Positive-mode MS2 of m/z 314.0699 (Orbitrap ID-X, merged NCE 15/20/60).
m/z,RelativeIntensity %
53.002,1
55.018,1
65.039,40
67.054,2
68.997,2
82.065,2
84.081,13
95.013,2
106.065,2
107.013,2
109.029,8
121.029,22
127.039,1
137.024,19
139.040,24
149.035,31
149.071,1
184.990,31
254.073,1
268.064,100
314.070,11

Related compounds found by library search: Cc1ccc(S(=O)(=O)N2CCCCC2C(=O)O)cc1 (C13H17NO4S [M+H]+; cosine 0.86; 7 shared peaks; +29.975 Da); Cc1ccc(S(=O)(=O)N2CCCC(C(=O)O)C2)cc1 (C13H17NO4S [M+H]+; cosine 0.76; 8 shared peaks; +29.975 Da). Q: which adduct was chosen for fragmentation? [M+H]+. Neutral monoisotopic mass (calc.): 313.0620. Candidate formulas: C13H15NO6S (+2.0 ppm), C14H11N5O2S (-2.3 ppm), C12H5F2N9 (-3.1 ppm), C9H14F2N3O5P (-4.1 ppm); 31 CHNOPSFCl formulas within 5 ppm. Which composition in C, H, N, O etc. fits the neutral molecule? C13H15NO6S. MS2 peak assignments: 268.064 C12H14NO4S+; 184.990 C7H5O4S+; 65.039 C5H5+. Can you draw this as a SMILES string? CC1CCC(C(=O)O)N1S(=O)(=O)c1ccc2c(c1)OCO2.
